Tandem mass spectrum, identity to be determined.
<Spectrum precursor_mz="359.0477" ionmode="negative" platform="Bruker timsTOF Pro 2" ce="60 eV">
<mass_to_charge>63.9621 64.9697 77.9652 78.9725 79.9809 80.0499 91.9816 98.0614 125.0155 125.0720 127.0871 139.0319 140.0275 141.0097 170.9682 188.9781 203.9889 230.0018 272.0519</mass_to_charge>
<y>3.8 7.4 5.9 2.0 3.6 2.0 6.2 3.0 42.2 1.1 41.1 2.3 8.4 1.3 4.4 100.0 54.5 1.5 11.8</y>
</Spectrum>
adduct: [M-H]-
formula: C14H17ClN2O5S
smiles: N1(S(=O)(=O)c2cc(C(=O)O)cc(Cl)c2C)CCCC(C(N)=O)C1
name: 3-[(3-carbamoylpiperidin-1-yl)sulfonyl]-5-chloro-4-methylbenzoic acid
